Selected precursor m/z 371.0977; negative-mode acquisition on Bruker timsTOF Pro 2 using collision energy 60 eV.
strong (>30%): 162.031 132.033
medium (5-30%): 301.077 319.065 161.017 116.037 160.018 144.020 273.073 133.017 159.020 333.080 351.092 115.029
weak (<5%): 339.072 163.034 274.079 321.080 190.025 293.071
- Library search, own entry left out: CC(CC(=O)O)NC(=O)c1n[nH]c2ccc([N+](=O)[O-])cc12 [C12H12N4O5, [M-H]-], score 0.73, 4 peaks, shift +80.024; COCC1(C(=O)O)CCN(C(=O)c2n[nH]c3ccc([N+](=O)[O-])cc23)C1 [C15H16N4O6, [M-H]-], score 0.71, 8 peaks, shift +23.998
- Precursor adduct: [M-H]-
- What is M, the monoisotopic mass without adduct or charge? 372.1045
- Possible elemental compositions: C15H15F3N4O4 (+1.2 ppm), C12H22ClFN4O4S (+4.2 ppm), C12H21F5O5S (+5.3 ppm), C14H17FN4O7 (-8.5 ppm); 132 CHNOPSFCl formulas within 10 ppm
- Empirical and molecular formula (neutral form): C15H15F3N4O4
- Annotated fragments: 351.092 C15H13F2N4O4-; 333.080 C15H11F2N4O3-; 319.065 C14H9F2N4O3-; 162.031 C7H4N3O2-; 159.020 C8H3N2O2-; 144.020 C7H2N3O-; 132.033 C7H4N2O-; 115.029 C7H3N2-
- Ring/double-bond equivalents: 9
- Which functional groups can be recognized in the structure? amide; alcohol; nitro; benzene ring; piperidine; pyrazole; trifluoromethyl
- Report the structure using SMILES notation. n1[nH]c2ccc([N+](=O)[O-])cc2c1C(=O)N1CCC(C(F)(F)F)C(CO)C1
